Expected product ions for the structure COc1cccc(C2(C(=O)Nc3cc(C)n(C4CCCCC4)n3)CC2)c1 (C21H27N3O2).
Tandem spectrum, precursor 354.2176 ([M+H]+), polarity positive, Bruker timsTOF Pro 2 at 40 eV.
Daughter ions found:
147.081; 999 C10H11O+
254.129; 726 C15H16N3O+
227.118; 248 C14H15N2O+
272.140; 217 C15H18N3O2+
91.054; 186 C7H7+
239.105; 70
124.087; 58 C6H10N3+
117.070; 55 C9H9+
98.071; 55 C4H8N3+
213.103; 50 C13H13N2O+
119.086; 45 C9H11+
175.076; 44 C11H11O2+
238.099; 38 C14H12N3O+
244.144; 37 C14H18N3O+
108.056; 36 C5H6N3+
132.057; 36 C7H6N3+
124.051; 31 C5H6N3O+
83.085; 31 C6H11+
107.050; 30 C7H7O+
172.076; 29 C11H10NO+
